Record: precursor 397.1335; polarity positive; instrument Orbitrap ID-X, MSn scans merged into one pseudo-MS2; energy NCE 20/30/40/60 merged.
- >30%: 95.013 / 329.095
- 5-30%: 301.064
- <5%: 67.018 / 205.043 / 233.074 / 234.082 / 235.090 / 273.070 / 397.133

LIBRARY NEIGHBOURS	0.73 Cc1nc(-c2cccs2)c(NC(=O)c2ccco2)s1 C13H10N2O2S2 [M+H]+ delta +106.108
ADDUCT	[M+H]+
FORMULA	C20H20N4O3S
PRECURSOR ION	C20H21N4O3S+
FRAGMENTS	329.095 C17H17N2O3S+, 301.064 C15H13N2O3S+, 95.013 C5H3O2+
SMILES	CCOc1ccc2nc(N(CCCn3ccnc3)C(=O)c3ccco3)sc2c1
